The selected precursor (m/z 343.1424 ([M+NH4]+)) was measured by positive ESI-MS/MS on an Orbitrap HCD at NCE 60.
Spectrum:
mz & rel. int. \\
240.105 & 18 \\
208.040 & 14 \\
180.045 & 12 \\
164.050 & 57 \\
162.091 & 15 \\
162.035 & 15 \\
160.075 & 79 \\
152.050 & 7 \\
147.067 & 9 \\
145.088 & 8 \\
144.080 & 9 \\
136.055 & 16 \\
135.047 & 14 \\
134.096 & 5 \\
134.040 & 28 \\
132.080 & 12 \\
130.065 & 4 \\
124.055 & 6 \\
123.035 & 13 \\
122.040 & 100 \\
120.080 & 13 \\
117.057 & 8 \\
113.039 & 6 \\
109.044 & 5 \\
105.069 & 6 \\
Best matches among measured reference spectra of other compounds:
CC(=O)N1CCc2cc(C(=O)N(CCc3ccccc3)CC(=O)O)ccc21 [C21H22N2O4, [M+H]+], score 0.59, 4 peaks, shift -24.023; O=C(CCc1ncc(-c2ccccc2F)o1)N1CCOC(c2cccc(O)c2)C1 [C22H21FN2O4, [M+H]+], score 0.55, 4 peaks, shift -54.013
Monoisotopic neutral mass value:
325.1096
Provide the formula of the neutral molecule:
C14H19N3O4S
Formula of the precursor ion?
C14H23N4O4S+
Key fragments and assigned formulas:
134.040 C5H10O2S+, 123.035 C3H9NO2S+
Count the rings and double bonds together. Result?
7
What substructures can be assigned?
sulfonamide, piperidine, furan
Structure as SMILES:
CCc1nnc(-c2ccc(S(=O)(=O)N3CCCC(C)C3)o2)o1
Substance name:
1-{[5-(5-ETHYL-1,3,4-OXADIAZOL-2-YL)FURAN-2-YL]SULFONYL}-3-METHYLPIPERIDINE
